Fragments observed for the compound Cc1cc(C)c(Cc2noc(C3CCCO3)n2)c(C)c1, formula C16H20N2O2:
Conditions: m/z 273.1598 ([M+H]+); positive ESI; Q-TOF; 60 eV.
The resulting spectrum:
(77.0389, 0.13) C6H5+; (79.0546, 0.06); (91.0545, 0.29) C7H7+; (103.0549, 0.10) C8H7+; (105.0708, 0.35) C8H9+;
(115.0550, 0.24) C9H7+; (117.0707, 0.30) C9H9+; (128.0498, 0.04); (131.0731, 0.04); (131.0862, 0.07) C10H11+;
(132.0813, 0.06); (133.1021, 0.25) C10H13+; (142.0660, 0.04); (144.0821, 0.04); (145.0770, 0.85);
(159.0925, 1.00) C10H11N2+; (160.0999, 0.56) C10H12N2+
